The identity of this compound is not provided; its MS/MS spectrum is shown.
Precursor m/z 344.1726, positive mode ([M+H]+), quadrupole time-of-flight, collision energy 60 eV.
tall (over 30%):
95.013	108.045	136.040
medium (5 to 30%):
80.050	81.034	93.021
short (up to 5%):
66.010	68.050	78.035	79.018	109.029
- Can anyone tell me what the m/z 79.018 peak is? C5H3O+
- Neutral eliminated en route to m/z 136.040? C10H16N4O
- Composition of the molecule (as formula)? C17H21N5O3
- Contained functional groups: amide, methoxy, pyridine, piperidine, pyrazole
- Which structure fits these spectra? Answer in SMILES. COc1ccc(C(=O)N2CCCC(c3n[nH]cc3NC(C)=O)C2)cn1
- Compound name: N-{3-[1-(6-methoxypyridine-3-carbonyl)piperidin-3-yl]-1H-pyrazol-4-yl}acetamide
